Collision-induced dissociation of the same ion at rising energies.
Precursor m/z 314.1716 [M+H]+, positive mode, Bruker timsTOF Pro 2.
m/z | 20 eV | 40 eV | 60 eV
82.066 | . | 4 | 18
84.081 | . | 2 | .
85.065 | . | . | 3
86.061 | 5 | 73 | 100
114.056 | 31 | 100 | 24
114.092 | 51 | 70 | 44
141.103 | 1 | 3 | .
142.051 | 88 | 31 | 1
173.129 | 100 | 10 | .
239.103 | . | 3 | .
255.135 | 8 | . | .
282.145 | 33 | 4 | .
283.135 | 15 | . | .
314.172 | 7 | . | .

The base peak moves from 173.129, C8H17N2O2+, at the lowest energy to 86.061, C4H8NO+, at the highest.
FRAGMENTS	282.145 C13H20N3O4+, 173.129 C8H17N2O2+, 142.051 C6H8NO3+, 114.092 C6H12NO+, 114.056 C5H8NO2+, 86.061 C4H8NO+, 82.066 C5H8N+
FORMULA	C14H23N3O5
SMILES	CNC(=O)C1(COC)CCCN1C(=O)CN1CCOCC1=O
